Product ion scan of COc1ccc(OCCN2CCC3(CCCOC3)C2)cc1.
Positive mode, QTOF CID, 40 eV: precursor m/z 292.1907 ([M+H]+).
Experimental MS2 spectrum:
above 30% of base peak:
168.1388 124.0889 111.0809 82.0658
5-30%:
151.0761 123.0446 93.0706 83.0861
